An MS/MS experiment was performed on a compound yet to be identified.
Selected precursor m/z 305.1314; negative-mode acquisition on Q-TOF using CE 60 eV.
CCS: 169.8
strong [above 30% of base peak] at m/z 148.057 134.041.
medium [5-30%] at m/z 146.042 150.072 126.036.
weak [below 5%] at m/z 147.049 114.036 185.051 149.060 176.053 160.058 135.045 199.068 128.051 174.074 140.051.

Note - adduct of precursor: [M-H]-. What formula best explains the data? C16H19FN2O3. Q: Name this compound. 4-acetyl-N-(4-cyclopropyl-3-fluorophenyl)morpholine-3-carboxamide. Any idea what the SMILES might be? CC(=O)N1CCOCC1C(=O)Nc1ccc(C2CC2)c(F)c1.
